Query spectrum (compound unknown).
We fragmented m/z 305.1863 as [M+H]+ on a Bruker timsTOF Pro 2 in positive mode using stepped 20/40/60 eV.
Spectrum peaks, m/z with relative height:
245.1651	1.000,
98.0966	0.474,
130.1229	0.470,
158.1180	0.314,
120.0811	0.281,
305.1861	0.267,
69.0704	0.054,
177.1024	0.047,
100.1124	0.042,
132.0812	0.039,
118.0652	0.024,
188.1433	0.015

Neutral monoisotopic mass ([M+H]+): 305.1863 - 1.0073 = 304.1790 Da
10 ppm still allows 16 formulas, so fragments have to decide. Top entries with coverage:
C17H24N2O3 +1.1 ppm, 100%
C11H25N6O2P +4.5 ppm, 96%
C10H21FN8O2 +6.2 ppm, 96%
Most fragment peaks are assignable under C17H24N2O3, so it is kept (+1.1 ppm, RDBE 7).
Taking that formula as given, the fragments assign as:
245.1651 C15H21N2O+, loss of C2H4O2
177.1024 C10H13N2O+, loss of C7H12O2
158.1180 C8H16NO2+, loss of C9H9NO
132.0812 C9H10N+, loss of C8H15NO3
130.1229 C7H16NO+, loss of C10H9NO2
120.0811 C8H10N+, loss of C9H15NO3
100.1124 C6H14N+, loss of C11H11NO3
98.0966 C6H12N+, loss of C11H13NO3
69.0704 C5H9+, loss of C12H16N2O3
Fragment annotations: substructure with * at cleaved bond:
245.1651 *C(NCC(=O)N1CCc2ccccc21)C(C)(C)C
177.1024 *NCC(=O)N1CCc2ccccc21
158.1180 *CNC(C(=O)OC)C(C)(C)C
120.0811 *N1CCc2ccccc21
These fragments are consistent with methyl 2-{[2-(2,3-dihydro-1H-indol-1-yl)-2-oxoethyl]amino}-3,3-dimethylbutanoate, C17H24N2O3 (COC(=O)C(NCC(=O)N1CCc2ccccc21)C(C)(C)C).
